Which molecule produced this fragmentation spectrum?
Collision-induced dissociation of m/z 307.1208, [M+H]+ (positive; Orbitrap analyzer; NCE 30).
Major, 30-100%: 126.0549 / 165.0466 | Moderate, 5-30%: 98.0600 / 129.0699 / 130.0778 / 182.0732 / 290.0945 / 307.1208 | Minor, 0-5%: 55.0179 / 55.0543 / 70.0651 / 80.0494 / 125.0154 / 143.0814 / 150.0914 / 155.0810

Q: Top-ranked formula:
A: C16H19ClN2O2
Q: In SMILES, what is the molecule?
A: O=C1CC(C(=O)N2CCCC2c2ccc(Cl)cc2)CCN1
